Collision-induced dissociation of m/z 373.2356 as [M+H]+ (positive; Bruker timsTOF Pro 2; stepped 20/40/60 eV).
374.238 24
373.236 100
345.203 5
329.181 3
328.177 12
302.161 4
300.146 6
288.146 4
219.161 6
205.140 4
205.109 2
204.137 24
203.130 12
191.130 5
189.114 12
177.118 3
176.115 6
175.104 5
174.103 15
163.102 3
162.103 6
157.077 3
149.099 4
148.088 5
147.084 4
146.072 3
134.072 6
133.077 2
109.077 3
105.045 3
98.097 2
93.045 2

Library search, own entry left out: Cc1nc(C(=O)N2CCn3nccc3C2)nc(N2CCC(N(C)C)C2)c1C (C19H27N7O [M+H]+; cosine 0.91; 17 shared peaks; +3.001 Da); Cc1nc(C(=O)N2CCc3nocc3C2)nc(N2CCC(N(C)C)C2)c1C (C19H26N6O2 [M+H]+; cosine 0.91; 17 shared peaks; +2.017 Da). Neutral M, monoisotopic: 372.2274. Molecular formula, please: C19H28N6O2. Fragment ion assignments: 328.177 C17H22N5O2+; 203.130 C11H15N4+; 174.103 C10H12N3+. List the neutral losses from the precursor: C2H7N (dimethylamine or ethylamine) to 328.177. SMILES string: Cc1cc(CN(C)C(=O)c2nc(C)c(C)c(N3CCC(N(C)C)C3)n2)no1.
